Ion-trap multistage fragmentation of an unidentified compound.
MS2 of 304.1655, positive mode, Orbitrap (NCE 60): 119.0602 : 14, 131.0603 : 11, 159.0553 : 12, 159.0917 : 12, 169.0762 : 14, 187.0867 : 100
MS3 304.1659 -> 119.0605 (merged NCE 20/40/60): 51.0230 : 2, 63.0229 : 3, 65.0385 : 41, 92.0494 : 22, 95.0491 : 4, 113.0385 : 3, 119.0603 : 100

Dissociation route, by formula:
C16H22N3O3+ -(C9H15NO3)-> C7H7N2+
Ion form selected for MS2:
[M+H]+
Neutral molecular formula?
C16H21N3O3
Structure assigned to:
Bamaquimast
Proposed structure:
CCCn1c(=O)c(CCCOC(=O)NC)nc2ccccc21
